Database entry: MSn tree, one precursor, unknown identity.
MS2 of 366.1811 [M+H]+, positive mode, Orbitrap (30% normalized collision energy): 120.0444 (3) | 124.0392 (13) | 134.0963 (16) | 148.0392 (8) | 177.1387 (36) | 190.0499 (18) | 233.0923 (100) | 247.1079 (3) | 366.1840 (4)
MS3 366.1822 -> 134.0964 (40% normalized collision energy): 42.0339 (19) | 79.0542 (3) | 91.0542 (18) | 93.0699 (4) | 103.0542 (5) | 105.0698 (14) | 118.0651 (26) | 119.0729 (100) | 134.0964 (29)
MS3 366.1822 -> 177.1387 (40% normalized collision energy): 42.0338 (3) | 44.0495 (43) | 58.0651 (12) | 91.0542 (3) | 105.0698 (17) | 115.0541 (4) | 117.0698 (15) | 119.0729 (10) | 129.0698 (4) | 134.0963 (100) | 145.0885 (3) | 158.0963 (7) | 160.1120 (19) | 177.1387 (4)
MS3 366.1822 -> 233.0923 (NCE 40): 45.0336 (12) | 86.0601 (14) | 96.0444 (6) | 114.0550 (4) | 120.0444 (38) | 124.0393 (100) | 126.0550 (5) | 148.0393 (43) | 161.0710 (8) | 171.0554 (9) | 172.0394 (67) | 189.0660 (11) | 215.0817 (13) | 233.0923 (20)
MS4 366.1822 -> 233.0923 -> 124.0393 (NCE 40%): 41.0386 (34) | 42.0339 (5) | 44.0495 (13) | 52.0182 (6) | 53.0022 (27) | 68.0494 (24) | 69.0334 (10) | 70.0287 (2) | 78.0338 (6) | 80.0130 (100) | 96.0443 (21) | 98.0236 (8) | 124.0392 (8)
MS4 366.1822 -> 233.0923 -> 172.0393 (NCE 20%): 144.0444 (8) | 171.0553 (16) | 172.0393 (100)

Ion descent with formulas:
C21H24N3O3+ -(C12H12N2O3)-> C9H12N+
C21H24N3O3+ -(C10H7NO3)-> C11H17N2+
C21H24N3O3+ -(C9H11N)-> C12H13N2O3+ -(C6H7NO)-> C6H6NO2+
C21H24N3O3+ -(C9H11N)-> C12H13N2O3+ -(C2H7NO)-> C10H6NO2+
Best-fit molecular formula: C21H23N3O3. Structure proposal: CN1CCN(C(=O)CC2Oc3ccccc3NC2=O)C(c2ccccc2)C1. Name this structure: 2-[2-(4-methyl-2-phenylpiperazin-1-yl)-2-oxoethyl]-3,4-dihydro-2H-1,4-benzoxazin-3-one.
